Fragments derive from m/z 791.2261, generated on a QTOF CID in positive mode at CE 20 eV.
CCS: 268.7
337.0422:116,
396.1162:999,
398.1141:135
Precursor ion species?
[2M+H]+
From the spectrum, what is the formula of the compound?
C16H21N5O3S2
